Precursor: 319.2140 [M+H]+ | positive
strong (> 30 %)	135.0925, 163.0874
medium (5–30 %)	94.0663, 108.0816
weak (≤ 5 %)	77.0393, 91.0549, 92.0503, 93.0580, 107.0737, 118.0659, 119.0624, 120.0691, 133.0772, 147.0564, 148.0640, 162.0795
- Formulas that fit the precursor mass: C10H26N10S (+1.5 ppm), C17H26N4O2 (+3.6 ppm), C17H34OS2 (+5.1 ppm), C14H30N4O2S (-7.0 ppm); 14 CHNOPSFCl formulas within 10 ppm
- MolecularFormula: C17H26N4O2
- Proposed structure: N1CCN(C(=O)Nc2c(C)cc(C)nc2C)C(CC(C)C)C1=O
- Chemical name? 2-(2-methylpropyl)-3-oxo-N-(2,4,6-trimethylpyridin-3-yl)piperazine-1-carboxamide
- Instrument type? Bruker timsTOF Pro 2
- CE: 60 eV
- Collision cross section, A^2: 181.9
